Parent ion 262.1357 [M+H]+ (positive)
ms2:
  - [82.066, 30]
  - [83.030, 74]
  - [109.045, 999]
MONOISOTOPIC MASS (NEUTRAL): 261.1277
What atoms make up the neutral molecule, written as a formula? C14H16FN3O
Looking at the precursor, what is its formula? C14H17FN3O+
What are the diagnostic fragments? 109.045 = fluorobenzyl
What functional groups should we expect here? tertiary amine; benzene ring; piperidine; aryl fluoride
Proposed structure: Fc1cccc(CN2CCC(c3nnco3)CC2)c1
Instrument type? Bruker timsTOF Pro 2
Which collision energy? 40 eV
CCS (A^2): 156.1
